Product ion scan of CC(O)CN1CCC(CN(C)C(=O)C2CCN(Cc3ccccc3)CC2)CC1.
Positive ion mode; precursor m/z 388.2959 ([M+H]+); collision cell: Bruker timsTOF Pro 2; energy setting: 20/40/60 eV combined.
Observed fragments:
-----
91.0545	69 [C7H7+]
98.0968	3 [C6H12N+]
156.1388	28 [C9H18NO+]
174.1281	9 [C12H16N+]
202.1231	50 [C13H16NO+]
388.2957	100 [C23H38N3O2+]
-----
Ion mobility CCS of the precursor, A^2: 197.8
